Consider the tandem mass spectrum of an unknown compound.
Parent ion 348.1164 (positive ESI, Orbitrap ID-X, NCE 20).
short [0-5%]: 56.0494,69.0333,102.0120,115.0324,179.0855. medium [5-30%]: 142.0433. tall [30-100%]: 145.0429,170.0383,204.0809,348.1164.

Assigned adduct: [M+H]+. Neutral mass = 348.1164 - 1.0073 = 347.1091 Da.
Against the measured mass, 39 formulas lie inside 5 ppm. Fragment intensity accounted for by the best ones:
C12H18F5N3OS +0.1 ppm, 99%
C20H17N3OS -0.3 ppm, 100%
C10H15F2N9OS +0.8 ppm, 100%
C17H18FN3O2S -3.6 ppm, 100%
C8H20F2N7O2PS -3.9 ppm, 100%
Candidate C20H17N3OS preferred (-0.3 ppm, RDBE 14); candidates such as C10H15F2N9OS achieve the same coverage only with more heteroatom kinds.
Assign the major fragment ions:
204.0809 C15H10N+, loss of C5H8N2OS
179.0855 C14H11+, loss of C6H7N3OS
170.0383 C6H8N3OS+, loss of C14H10
145.0429 C5H9N2OS+, loss of C15H9N
142.0433 C5H8N3S+, loss of C15H10O
Pieces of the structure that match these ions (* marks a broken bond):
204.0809 *N=Cc1c2ccccc2cc2ccccc12
179.0855 *c1c2ccccc2cc2ccccc12
170.0383 *C=NNC1=NC(=O)C(CC)S1
145.0429 *NC1=NC(=O)C(CC)S1
Correct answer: CCC1SC(NN=Cc2c3ccccc3cc3ccccc23)=NC1=O with formula C20H17N3OS
